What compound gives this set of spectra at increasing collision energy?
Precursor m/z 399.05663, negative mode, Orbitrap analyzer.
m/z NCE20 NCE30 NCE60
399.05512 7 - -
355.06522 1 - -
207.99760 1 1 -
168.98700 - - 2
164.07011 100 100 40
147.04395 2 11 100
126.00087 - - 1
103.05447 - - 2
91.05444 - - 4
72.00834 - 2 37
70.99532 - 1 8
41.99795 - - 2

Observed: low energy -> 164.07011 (C9H10NO2-) base peak; high energy -> 147.04395 (C9H7O2-) base peak.
Question: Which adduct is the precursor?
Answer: [M-H]-
Question: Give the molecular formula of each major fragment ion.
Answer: 164.07011 C9H10NO2-; 147.04395 C9H7O2-; 72.00834 C2H2NO2-
Question: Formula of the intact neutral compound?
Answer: C20H17ClN2O3S
Question: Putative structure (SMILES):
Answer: c1ccc(CC(NC(=O)Cc2csc(-c3ccc(Cl)cc3)n2)C(=O)O)cc1
